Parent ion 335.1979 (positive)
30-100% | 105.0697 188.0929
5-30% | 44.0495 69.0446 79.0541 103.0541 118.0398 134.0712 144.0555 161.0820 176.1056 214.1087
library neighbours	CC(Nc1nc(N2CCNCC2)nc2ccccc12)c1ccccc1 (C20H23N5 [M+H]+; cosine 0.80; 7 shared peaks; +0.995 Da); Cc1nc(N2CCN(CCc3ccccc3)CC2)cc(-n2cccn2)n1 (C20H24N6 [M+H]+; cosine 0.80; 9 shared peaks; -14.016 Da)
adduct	[M+H]+
formula	C19H22N6
rdbe	12
groups	tertiary amine, benzene ring, piperazine, imidazole, pyrimidine
smiles	c1ccc(CCN2CCN(c3cc(-n4ccnc4)ncn3)CC2)cc1
instrument	Orbitrap ID-X
collision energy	NCE 60%
